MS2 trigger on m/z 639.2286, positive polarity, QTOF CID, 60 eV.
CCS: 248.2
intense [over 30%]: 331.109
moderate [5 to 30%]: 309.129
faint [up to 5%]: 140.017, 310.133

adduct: [2M+Na]+
formula: C15H20N2O3S
groups: ester; amide; methoxy; pyrrolidine; thiazole
smiles: COC(=O)C1C2CCCC2CN1C(=O)c1sc(C)nc1C
